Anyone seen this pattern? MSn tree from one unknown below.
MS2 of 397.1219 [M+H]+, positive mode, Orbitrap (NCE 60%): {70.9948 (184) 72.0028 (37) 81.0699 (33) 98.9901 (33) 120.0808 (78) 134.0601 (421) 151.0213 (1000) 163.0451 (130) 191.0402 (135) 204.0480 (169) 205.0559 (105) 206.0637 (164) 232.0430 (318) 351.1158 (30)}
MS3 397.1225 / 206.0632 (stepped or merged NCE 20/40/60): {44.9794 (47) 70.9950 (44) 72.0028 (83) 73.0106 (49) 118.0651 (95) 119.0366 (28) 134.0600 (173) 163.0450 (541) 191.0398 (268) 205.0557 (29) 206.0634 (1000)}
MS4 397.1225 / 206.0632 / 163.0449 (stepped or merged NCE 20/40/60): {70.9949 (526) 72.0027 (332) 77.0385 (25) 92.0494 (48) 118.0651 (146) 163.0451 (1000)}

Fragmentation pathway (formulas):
C21H21N2O4S+, minus C10H9NO3 gives C11H12NOS+, minus C2H3O gives C9H9NS+
Formula	C21H20N2O4S
Name	EiM08-12838
Smiles	COc1cccc(-c2nc(C)c(C(=O)NC(Cc3ccccc3)C(=O)O)s2)c1
